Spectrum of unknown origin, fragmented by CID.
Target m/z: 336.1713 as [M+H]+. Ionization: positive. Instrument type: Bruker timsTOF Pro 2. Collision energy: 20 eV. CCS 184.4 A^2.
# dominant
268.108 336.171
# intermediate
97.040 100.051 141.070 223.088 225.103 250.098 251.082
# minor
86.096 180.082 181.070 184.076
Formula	C20H21N3O2
Groups	amide; benzene ring
Smiles	O=C(Cc1noc(Cc2cccc3ccccc23)n1)NC1CCCC1
